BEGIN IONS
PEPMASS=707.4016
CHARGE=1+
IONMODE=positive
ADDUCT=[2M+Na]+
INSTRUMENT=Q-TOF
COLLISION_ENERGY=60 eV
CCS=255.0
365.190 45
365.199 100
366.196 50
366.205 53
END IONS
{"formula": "C19H26N4O2"}
